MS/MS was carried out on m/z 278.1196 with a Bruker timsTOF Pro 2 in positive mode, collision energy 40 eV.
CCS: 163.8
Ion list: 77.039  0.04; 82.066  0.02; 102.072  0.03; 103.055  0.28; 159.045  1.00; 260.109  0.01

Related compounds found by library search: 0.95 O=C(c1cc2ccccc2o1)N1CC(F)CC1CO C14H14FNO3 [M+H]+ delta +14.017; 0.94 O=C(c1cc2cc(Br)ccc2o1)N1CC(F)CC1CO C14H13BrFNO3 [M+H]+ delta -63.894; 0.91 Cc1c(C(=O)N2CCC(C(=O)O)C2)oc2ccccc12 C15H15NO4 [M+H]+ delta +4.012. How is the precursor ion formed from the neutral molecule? [M+H]+. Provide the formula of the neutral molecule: C15H16FNO3. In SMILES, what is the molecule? Cc1ccc2oc(C(=O)N3CC(F)CC3CO)cc2c1. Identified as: [(2S,4S)-4-fluoro-1-(5-methyl-1-benzofuran-2-carbonyl)pyrrolidin-2-yl]methanol.
